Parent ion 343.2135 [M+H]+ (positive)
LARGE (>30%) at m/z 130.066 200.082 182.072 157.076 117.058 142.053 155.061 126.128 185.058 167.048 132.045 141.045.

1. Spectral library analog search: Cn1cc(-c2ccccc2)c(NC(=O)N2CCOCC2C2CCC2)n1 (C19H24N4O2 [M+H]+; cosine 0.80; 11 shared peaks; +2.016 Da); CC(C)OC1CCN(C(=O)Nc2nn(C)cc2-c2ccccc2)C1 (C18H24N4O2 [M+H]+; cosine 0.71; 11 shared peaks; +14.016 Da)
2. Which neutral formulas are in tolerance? C19H26N4O2 (+1.9 ppm), C16H30ClF3N2 (+3.7 ppm), C16H27F5N2 (-9.4 ppm); 35 CHNOPSFCl formulas within 10 ppm
3. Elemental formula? C19H26N4O2
4. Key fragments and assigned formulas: 200.082 C11H10N3O+; 182.072 C11H8N3+; 157.076 C10H9N2+
5. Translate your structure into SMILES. Cn1cc(-c2ccccc2)c(NC(=O)N2CCC(O)CC(C)(C)C2)n1
6. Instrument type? Bruker timsTOF Pro 2
7. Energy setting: 60 eV
8. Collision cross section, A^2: 184.1
